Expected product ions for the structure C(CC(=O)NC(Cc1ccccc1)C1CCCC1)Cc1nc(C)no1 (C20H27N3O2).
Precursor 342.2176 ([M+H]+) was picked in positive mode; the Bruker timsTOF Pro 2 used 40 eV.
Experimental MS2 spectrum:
{91.0554 | 100% "C7H7+" / 153.0667 | 49% "C7H9N2O2+" / 125.0719 | 14% "C6H9N2O+" / 105.0712 | 13% "C8H9+" / 95.0865 | 5% "C7H11+" / 81.0711 | 4% "C6H9+" / 117.0707 | 4% "C9H9+" / 131.0861 | 3% "C10H11+" / 97.0771 | 2% "C5H9N2+"}
